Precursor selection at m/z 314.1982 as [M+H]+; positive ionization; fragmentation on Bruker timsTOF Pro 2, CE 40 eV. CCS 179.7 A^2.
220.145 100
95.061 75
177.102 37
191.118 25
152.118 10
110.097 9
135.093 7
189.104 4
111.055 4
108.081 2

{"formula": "C17H23N5O", "smiles": "Cc1n[nH]cc1CN1CC2CCCC2(c2nnc(C3CC3)o2)C1"}
